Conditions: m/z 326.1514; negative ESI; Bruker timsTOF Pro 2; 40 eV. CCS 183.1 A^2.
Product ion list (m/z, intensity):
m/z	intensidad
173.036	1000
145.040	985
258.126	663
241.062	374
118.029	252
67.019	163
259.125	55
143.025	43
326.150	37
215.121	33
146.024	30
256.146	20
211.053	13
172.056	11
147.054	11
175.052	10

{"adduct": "[M-H]-", "fragments": "258.126 C14H16N3O2-; 241.062 C13H9N2O3-; 173.036 C9H5N2O2-; 145.040 C8H5N2O-; 118.029 C7H4NO-", "formula": "C18H21N3O3", "smiles": "CC1CCN(C(=O)NCc2cccc(NC(=O)c3ccco3)c2)C1"}
